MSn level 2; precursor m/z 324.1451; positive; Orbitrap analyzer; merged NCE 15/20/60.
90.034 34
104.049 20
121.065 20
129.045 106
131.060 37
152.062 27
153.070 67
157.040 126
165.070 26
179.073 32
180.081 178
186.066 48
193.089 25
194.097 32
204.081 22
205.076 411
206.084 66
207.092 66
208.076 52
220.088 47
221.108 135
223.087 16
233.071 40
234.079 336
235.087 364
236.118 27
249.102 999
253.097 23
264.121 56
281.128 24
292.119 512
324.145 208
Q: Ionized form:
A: [M+H]+
Q: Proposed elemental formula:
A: C17H17N5O2
Q: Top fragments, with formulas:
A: 292.119 C16H14N5O+, 208.076 C14H10NO+, 180.081 C13H10N+
Q: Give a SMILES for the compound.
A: COC(C(=O)Nc1cccc(-c2nnnn2C)c1)c1ccccc1
